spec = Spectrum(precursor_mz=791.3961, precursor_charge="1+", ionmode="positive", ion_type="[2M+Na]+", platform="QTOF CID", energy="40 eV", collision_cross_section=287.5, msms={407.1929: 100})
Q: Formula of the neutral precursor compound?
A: C20H27F3N2O2
Q: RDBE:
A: 7
